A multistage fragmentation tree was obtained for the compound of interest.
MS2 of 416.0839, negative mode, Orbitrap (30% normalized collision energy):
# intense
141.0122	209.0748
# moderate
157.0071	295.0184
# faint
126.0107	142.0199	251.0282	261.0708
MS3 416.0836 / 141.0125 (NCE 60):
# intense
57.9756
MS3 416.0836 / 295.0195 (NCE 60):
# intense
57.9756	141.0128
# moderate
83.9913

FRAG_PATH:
C20H19ClN3O3S-, minus C15H14ClNO2 gives C5H5N2OS-
ADDUCT	[M-H]-
FORMULA	C20H20ClN3O3S
SMILES	CNC(=S)N(Cc1ccc(OC)cc1)C1CC(=O)N(c2ccc(Cl)cc2)C1=O
